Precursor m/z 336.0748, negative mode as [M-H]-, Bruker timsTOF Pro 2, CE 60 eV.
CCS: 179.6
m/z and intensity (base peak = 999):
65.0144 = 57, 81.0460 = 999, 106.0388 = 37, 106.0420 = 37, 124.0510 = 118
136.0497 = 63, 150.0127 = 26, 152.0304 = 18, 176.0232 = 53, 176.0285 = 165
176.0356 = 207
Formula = C15H16ClN3O4
Groups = carboxylic acid; amide; methoxy; benzene ring; pyrazole; aryl chloride
Smiles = COC(CNC(=O)c1n[nH]c(C)c1C(=O)O)c1cccc(Cl)c1
